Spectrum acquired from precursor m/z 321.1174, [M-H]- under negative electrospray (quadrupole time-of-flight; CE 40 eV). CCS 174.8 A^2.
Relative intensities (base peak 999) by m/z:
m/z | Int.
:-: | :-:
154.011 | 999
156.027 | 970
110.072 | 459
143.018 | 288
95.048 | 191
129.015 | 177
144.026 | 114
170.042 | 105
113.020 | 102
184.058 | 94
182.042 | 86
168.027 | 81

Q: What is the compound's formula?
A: C15H16F2N4O2
Q: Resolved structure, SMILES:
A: Cc1cc(NC(=O)CN2CCOc3cc(F)c(F)cc32)n(C)n1
